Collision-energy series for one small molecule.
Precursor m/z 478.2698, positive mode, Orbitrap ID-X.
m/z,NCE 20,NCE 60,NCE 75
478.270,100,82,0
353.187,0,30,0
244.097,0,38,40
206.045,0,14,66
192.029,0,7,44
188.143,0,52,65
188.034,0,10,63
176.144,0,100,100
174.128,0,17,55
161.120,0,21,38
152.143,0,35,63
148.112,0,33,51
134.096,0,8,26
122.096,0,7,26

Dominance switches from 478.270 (C28H36N3O4+) to 176.144 (C12H18N+) across the collision energy range.
adduct	[M+H]+
formula	C28H35N3O4
class	Organoheterocyclic compounds > Benzopyrans > 1-benzopyrans
smiles	CC1CCN2CC34CC5(C(=O)Nc6c5ccc5c6C(=O)CC(C)(C)O5)C(C)(C)C3CC12C(=O)N4C
